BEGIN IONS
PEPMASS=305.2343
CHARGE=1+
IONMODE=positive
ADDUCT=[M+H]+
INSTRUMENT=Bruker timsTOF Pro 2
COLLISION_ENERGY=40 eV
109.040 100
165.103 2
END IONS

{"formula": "C17H28N4O", "fragments": "109.040 C5H5N2O+", "smiles": "Cc1c(C(=O)N2CCN3CCCCC3C2)cnn1C(C)(C)C"}
